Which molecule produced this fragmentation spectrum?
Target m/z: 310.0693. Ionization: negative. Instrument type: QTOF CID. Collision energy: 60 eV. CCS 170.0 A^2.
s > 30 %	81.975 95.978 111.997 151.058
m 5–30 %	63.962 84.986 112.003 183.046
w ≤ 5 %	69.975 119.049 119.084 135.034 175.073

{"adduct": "[M-H]-", "formula": "C13H17N3O2S2", "rdbe": "7", "groups": "aniline nitrogen; sulfonamide; thioether; benzene ring; pyrazole", "smiles": "CSc1c[nH]nc1NS(=O)(=O)c1cccc(C(C)C)c1"}
